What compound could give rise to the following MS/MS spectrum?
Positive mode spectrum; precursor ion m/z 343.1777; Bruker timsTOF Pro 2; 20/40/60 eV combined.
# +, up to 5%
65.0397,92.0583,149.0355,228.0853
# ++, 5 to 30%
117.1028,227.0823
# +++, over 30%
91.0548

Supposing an [M+H]+ ion, M works out to 343.1777 - 1.0073 = 342.1704 Da.
The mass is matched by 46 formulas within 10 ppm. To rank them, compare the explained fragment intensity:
C15H23FN4O4 +0.3 ppm, 100%
C10H24ClFN8O2 +2.8 ppm, 100%
C11H22N10OS +1.6 ppm, 99%
C18H22N4O3 +3.6 ppm, 99%
C13H23ClN8O +6.1 ppm, 99%
Fragment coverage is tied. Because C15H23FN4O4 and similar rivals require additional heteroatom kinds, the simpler C18H22N4O3 is chosen (+3.6 ppm; RDBE 10).
Main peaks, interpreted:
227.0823 C13H11N2O2+, loss of C5H12N2O
117.1028 C5H13N2O+, loss of C13H10N2O2
91.0548 C7H7+, loss of C11H16N4O3; benzyl/tropylium
The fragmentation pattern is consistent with CC(NC(=O)Nc1ccnc(OCc2ccccc2)c1)C(=O)N(C)C, formula C18H22N4O3.
Stereo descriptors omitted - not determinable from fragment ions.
